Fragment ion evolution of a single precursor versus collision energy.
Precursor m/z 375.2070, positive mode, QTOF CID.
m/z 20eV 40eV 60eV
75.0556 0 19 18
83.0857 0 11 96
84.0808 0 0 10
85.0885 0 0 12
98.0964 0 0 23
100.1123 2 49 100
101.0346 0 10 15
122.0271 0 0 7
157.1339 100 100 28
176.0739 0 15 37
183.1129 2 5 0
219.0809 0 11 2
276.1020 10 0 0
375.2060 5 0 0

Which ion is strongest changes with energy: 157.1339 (C8H17N2O+) at the low end, 100.1123 (C6H14N+) at the high end.
Which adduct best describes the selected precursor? [M+H]+. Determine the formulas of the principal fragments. 276.1020 C10H18N3O4S+, 176.0739 C7H14NO2S+, 157.1339 C8H17N2O+, 101.0346 C3H5N2O2+, 100.1123 C6H14N+, 98.0964 C6H12N+, 85.0885 C5H11N+, 83.0857 C6H11+. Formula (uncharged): C16H30N4O4S. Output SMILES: CS(=O)(=O)N1CCC(CNC(=O)NCC(=O)NC2CCCCC2)CC1.
